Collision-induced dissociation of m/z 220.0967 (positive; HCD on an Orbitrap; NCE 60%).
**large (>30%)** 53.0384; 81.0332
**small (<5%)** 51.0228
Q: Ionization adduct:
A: [M+H]+
Q: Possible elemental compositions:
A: C10H15F2NS (+0.4 ppm), C12H13NO3 (-0.5 ppm), C6H14N5O2P (+4.2 ppm); 4 CHNOPSFCl formulas within 5 ppm
Q: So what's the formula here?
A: C12H13NO3
Q: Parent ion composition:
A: C12H14NO3+
Q: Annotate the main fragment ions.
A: 81.0332 C5H5O+; 53.0384 C4H5+
Q: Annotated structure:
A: Cc1cc(C(=O)O)c(C)n1Cc1ccco1
